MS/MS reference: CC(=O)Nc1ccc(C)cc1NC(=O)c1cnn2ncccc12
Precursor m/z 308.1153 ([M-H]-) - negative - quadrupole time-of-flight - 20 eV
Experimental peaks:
Product m/z | relative abundance | Ion
--- | --- | ---
118.041 | 55.7 | C6H4N3-
147.056 | 6.6 | C8H7N2O-
189.067 | 3.0 | C10H9N2O2-
266.105 | 78.7 | C14H12N5O-
275.073 | 2.3 | 
308.115 | 100.0 | C16H14N5O2-
Ion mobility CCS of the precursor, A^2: 184.3
